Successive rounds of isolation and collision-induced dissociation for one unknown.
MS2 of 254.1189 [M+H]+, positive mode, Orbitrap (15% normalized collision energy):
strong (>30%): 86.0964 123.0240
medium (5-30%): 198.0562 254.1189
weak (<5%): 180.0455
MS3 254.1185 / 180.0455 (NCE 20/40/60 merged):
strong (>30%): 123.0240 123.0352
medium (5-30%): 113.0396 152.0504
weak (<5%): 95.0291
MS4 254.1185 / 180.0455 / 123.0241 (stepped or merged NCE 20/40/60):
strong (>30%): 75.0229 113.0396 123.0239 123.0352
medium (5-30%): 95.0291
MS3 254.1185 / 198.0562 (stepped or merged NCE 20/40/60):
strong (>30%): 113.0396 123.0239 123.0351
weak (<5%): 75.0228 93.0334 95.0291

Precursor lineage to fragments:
C13H17FNO3+, minus C4H10O gives C9H7FNO2+, minus C2H3NO gives C7H4FO+
C13H17FNO3+, minus C4H8 gives C9H9FNO3+
Based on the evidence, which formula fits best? C13H16FNO3
Deduced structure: CCC(C)N(CC(=O)O)C(=O)c1ccc(F)cc1
